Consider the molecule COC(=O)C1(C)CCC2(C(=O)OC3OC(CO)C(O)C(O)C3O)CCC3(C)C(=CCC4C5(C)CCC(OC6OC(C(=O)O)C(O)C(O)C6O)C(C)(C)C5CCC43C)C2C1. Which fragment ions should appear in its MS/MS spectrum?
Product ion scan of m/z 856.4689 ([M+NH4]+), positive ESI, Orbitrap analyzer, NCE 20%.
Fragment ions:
m/z (Th), int
163.1486, 0.041
180.0873, 0.177
191.1798, 1.000
203.1798, 0.125
205.1952, 0.066
233.1541, 0.044
245.1548, 0.053
247.1699, 0.219
291.1594, 0.070
377.3221, 0.065
437.3426, 0.281
483.3477, 0.644
